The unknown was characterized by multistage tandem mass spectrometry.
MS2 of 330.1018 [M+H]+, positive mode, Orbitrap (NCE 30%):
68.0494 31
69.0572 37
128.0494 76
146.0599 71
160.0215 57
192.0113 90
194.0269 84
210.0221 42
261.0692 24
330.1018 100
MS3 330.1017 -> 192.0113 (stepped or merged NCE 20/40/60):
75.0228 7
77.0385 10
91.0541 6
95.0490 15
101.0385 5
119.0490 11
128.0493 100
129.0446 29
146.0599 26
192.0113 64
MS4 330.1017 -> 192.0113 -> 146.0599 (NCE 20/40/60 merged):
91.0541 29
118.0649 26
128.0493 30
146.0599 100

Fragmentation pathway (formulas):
C15H16N5O2S+ -(C6H10N4)-> C9H6NO2S+
FORMULA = C15H15N5O2S
SMILES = O=S(=O)(c1cccc2cccnc12)N1CCC(n2ccnn2)C1
